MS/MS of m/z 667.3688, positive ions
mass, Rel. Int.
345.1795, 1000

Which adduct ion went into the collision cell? [2M+Na]+
Which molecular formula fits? C17H26N2O4
Instrument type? Bruker timsTOF Pro 2
Which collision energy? 20 eV
Collision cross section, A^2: 252.3
